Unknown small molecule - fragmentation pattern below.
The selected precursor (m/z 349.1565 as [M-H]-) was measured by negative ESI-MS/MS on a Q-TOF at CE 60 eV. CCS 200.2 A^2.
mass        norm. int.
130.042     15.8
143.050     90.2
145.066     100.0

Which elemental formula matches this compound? C21H22N2O3. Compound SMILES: CN1C(=O)CCc2cc(C(=O)NC3CCCc4c(O)cccc43)ccc21.
